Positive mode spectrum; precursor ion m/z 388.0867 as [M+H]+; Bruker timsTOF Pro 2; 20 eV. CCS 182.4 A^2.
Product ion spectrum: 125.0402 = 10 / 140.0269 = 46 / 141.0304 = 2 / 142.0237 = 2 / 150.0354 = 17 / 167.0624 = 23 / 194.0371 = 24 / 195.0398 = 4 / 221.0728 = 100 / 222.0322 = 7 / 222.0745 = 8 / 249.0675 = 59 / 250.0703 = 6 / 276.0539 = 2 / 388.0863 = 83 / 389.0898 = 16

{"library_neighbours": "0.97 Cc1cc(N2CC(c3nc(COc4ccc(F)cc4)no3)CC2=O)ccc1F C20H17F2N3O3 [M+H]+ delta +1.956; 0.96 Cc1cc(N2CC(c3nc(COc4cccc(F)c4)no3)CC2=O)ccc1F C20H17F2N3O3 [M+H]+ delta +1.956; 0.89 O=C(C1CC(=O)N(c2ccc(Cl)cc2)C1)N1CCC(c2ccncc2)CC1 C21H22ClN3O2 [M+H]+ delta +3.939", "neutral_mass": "387.0786", "formula": "C19H15ClFN3O3", "smiles": "O=C1CC(c2nc(COc3cccc(F)c3)no2)CN1c1ccc(Cl)cc1"}
